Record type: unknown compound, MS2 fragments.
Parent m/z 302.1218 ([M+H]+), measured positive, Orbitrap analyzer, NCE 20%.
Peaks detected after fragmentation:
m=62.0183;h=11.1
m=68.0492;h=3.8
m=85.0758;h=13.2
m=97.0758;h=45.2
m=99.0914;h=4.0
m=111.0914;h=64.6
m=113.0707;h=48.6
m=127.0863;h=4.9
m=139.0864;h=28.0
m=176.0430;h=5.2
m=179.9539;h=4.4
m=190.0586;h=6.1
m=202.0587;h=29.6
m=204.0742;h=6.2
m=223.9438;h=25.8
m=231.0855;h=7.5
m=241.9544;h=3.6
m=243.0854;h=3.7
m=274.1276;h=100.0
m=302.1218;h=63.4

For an [M+H]+ ion, the uncharged species has mass 302.1218 - 1.0073 = 301.1145 Da.
At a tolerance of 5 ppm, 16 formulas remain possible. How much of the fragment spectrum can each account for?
C12H14F3N5O -1.7 ppm, 89%
C9H21ClFN5OS +1.9 ppm, 85%
C7H20FN7OS2 -3.2 ppm, 85%
C7H17F2N7O2S +4.2 ppm, 68%
Chosen: C12H14F3N5O. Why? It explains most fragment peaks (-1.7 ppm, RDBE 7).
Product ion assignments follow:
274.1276 C11H15F3N5+, loss of carbon monoxide (CO)
231.0855 C9H10F3N4+, loss of C3H5NO
204.0742 C8H9F3N3+, loss of C4H6N2O
202.0587 C8H7F3N3+, loss of C4H8N2O
139.0864 C7H11N2O+, loss of C5H4F3N3
113.0707 C5H9N2O+, loss of C7H6F3N3
111.0914 C6H11N2+, loss of C6H4F3N3O
97.0758 C5H9N2+, loss of C7H6F3N3O
85.0758 C4H9N2+, loss of C8H6F3N3O
Portions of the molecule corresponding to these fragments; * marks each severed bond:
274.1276 *CN(CCN*)C1CN(c2nccc(C(F)(F)F)n2)C1
204.0742 *C1CN(c2nccc(C(F)(F)F)n2)C1
202.0587 *C1CN(c2nccc(C(F)(F)F)n2)C1
139.0864 *CC(C*)N1CCNC(=O)C1
What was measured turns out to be O=C1CN(C2CN(c3nccc(C(F)(F)F)n3)C2)CCN1, i.e. C12H14F3N5O.
